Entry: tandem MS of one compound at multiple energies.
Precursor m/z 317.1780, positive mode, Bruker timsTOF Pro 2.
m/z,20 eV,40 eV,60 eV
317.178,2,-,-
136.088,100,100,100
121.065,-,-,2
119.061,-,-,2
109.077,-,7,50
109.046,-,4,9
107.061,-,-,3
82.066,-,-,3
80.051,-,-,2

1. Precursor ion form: [M+H]+
2. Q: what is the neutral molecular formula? C17H21FN4O
3. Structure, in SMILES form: CCN(Cc1cccc(F)c1)C(=O)C1NCCc2c1cnn2C
